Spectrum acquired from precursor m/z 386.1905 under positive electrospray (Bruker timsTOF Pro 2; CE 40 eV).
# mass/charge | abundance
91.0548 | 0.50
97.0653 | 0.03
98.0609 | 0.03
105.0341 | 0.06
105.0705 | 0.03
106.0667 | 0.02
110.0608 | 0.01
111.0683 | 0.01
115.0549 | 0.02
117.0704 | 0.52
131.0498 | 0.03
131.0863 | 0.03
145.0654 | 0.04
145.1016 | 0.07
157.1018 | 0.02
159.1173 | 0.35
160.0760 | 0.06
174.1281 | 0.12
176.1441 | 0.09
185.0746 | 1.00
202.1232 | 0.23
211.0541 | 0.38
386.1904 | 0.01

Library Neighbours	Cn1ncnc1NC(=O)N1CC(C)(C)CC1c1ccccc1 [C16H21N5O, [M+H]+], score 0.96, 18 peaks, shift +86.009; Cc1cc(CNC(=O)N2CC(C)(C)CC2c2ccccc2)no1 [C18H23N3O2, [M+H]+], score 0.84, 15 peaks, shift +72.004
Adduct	[M+H]+
Formula	C21H27N3O2S
Precursor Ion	C21H28N3O2S+
Smiles	CC1(C)CC(c2ccccc2)N(C(=O)Nc2ncc(C3CCOCC3)s2)C1
